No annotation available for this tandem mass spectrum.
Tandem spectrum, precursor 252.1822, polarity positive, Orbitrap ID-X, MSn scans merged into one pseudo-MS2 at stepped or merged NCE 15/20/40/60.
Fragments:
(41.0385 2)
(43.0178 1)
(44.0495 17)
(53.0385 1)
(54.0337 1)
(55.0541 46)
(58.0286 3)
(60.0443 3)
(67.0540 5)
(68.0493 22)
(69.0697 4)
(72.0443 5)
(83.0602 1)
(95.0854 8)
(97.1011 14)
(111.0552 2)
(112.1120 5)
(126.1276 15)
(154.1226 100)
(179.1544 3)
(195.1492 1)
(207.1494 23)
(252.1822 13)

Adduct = [M+H]+
Formula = C12H21N5O
Smiles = NCc1cn(CC(=O)NCC2CCCCC2)nn1
